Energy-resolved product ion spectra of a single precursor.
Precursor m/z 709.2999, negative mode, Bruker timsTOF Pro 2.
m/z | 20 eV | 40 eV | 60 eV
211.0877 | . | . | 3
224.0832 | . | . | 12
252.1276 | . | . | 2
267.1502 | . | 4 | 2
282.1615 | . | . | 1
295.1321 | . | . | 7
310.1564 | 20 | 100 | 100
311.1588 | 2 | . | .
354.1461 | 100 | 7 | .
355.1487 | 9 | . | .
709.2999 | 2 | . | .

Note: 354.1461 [C19H20N3O4-] is the top peak at low CE, replaced by 310.1564 [C18H20N3O2-] once the energy is high.
- Adduct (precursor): [2M-H]-
- What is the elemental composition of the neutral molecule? C19H21N3O4
- Which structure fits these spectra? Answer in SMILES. CN(C(=O)c1ccncc1)c1ccc(CNC(=O)C(C)(C)C(=O)O)cc1
- Which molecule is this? 2,2-dimethyl-2-({[4-(N-methylpyridine-4-amido)phenyl]methyl}carbamoyl)acetic acid
